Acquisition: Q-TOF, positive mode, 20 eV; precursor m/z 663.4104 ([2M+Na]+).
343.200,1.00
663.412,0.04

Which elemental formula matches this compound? C18H28N2O3
